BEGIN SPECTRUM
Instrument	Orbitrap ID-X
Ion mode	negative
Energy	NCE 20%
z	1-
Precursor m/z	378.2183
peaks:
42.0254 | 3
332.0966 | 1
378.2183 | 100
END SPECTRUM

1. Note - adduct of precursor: [M-H]-
2. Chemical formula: C23H29N3O2
3. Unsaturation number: 11
4. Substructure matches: amide; benzene ring; imidazole
5. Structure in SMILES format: CCCCOc1ccc(CNC(=O)CCc2ccc3nc(CC)[nH]c3c2)cc1
6. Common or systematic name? N-[(4-BUTOXYPHENYL)METHYL]-3-(2-ETHYL-1H-1,3-BENZODIAZOL-5-YL)PROPANAMIDE
